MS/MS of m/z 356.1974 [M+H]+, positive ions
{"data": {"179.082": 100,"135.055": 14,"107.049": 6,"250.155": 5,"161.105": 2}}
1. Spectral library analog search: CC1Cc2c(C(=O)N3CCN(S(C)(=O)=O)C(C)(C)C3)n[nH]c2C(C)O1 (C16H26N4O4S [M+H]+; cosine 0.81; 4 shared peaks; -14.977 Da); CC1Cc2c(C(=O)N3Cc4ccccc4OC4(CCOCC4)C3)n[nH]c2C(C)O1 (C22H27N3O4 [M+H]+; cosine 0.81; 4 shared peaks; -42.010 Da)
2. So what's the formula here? C20H25N3O3
3. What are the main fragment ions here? 250.155 C13H20N3O2+; 179.082 C9H11N2O2+; 135.055 C7H7N2O+; 107.049 C7H7O+
4. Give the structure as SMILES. CC1Cc2c(C(=O)N3Cc4ccccc4OC(C)(C)C3)n[nH]c2C(C)O1
5. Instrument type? Bruker timsTOF Pro 2
6. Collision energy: 40 eV
7. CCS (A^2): 185.2
